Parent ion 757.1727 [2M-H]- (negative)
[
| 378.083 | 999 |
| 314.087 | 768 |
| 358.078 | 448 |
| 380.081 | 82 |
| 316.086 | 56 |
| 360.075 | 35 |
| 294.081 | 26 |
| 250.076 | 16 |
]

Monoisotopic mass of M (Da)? 379.0911. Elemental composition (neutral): C15H17ClF3N3O3. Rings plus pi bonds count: 7. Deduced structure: FC(F)(F)CC(=O)NCC1CCCN(c2ncc(C(=O)O)cc2Cl)C1. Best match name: 5-chloro-6-{3-[(3,3,3-trifluoropropanamido)methyl]piperidin-1-yl}pyridine-3-carboxylic acid. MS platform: Bruker timsTOF Pro 2. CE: 40 eV. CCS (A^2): 263.4.
